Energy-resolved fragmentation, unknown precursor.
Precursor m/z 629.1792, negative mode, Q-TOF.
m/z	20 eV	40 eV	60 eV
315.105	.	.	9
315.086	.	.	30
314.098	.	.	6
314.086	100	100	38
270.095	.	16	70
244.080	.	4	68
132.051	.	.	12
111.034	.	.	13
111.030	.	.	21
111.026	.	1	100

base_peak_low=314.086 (C17H16NO3S-); base_peak_high=111.026 (C6H7S-)
Ion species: [2M-H]-
Which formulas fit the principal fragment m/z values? 314.086 C17H16NO3S-, 270.095 C16H16NOS-, 244.080 C14H14NOS-, 111.026 C6H7S-
Give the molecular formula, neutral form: C17H17NO3S
Report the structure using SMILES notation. Cc1cc(C(=O)Nc2ccc(C3CC3C(=O)O)cc2)c(C)s1
